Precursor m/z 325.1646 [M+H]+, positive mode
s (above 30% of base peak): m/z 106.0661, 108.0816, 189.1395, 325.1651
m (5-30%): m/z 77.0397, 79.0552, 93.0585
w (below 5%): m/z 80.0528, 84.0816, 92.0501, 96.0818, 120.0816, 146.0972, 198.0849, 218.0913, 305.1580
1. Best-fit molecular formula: C16H19F3N4
2. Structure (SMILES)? Cc1cncc(CN2CCCC(n3ccc(C(F)(F)F)n3)C2)c1
3. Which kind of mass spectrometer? Bruker timsTOF Pro 2
4. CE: 20/40/60 eV combined
5. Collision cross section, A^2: 169.1
